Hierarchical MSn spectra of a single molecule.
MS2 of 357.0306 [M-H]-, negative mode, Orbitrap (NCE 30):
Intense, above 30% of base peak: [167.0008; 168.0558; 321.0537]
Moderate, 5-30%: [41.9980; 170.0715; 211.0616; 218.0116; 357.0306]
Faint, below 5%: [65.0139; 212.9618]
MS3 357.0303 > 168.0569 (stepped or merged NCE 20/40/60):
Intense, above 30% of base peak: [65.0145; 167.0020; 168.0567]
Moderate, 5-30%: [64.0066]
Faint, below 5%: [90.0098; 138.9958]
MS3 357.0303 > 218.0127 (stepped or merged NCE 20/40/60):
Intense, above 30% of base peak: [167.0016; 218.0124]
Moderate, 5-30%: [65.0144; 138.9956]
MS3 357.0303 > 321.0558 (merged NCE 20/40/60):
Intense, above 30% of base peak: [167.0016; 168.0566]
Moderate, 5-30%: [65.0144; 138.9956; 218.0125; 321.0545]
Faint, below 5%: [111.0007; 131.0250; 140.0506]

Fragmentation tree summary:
C17H11Cl2N4O- -(C7H5Cl2NO)-> C10H6N3-
C17H11Cl2N4O- -(ClH)-> C17H10ClN4O-
Which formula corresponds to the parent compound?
C17H12Cl2N4O
Which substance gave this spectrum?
2,4-dichloro-N'-[(3-phenyl-1H-pyrazol-4-yl)methylene]benzohydrazide
Proposed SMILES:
c1n[nH]c(-c2ccccc2)c1C=NNC(=O)c1ccc(Cl)cc1Cl
